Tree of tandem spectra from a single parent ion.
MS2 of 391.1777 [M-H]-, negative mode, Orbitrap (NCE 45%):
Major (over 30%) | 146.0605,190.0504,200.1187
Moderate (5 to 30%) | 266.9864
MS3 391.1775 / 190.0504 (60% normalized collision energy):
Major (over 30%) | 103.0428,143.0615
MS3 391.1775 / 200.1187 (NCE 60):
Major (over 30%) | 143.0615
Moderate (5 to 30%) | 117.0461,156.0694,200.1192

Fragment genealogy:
C22H23N4O3-, minus C12H15N3 gives C10H8NO3-
C22H23N4O3-, minus C10H9NO3 gives C12H14N3-
Q: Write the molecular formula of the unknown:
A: C22H24N4O3
Q: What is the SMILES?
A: COc1cccc(C(=O)NCC(=O)N2CCC(c3c[nH]c4ncccc34)CC2)c1
